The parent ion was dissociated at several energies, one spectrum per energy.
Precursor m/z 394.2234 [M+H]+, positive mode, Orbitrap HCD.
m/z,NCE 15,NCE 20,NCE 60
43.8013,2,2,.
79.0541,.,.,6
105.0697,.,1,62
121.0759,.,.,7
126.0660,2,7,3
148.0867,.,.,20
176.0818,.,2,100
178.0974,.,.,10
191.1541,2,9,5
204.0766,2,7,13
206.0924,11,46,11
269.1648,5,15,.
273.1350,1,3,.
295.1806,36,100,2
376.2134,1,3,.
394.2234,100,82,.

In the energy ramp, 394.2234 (C22H28N5O2+) starts as the base peak and 176.0818 (C9H10N3O+) ends as it.
1. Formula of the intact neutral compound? C22H27N5O2
2. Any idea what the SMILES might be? c1ccccc1CCN1CCN(C(=O)Cc2c(C)nc3cc(=O)[nH]n3c2C)CC1
